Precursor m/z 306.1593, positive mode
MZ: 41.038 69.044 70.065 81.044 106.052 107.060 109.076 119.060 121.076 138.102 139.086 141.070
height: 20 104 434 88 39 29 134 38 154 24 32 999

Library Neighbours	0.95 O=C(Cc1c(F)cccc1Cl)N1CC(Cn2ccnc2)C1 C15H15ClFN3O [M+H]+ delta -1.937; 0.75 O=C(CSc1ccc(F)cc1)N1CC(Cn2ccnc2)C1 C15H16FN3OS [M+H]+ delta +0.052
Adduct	[M+H]+
Formula	C19H19N3O
Fragments	141.070 C11H9+, 121.076 C7H9N2+, 109.076 C6H9N2+, 70.065 C4H8N+, 69.044 C3H5N2+
Smiles	O=C(Cc1cccc2ccccc12)N1CC(Cn2ccnc2)C1
Instrument	Orbitrap ID-X
Collision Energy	NCE 60
